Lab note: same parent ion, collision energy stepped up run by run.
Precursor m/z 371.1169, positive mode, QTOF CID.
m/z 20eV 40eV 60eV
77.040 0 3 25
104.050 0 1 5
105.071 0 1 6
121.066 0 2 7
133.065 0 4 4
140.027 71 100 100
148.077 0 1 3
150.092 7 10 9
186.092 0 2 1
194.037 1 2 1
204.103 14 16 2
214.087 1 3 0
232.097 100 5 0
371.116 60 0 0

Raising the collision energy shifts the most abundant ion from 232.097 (C13H14NO3+) to 140.027 (C7H7ClN+).
1. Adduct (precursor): [M+H]+
2. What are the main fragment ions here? 232.097 C13H14NO3+, 204.103 C12H14NO2+, 150.092 C9H12NO+, 140.027 C7H7ClN+, 77.040 C6H5+
3. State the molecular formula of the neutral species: C20H19ClN2O3
4. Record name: 1-(2-chlorophenyl)-4-(7-hydroxy-1,2,3,4-tetrahydroisoquinoline-2-carbonyl)pyrrolidin-2-one
5. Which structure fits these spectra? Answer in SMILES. O=C(C1CC(=O)N(c2ccccc2Cl)C1)N1CCc2ccc(O)cc2C1
